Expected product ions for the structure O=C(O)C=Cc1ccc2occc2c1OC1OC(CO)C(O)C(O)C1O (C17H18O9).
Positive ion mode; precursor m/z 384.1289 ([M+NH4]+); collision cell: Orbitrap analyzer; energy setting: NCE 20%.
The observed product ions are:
205.0496	100	C11H9O4+
187.0390	39	C11H7O3+
163.0389	8	C9H7O3+
